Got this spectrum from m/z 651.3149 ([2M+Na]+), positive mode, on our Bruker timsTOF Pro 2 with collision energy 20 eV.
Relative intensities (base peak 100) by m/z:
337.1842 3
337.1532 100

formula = C18H22N2O3
fragments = 337.1532 C18H22N2NaO3+
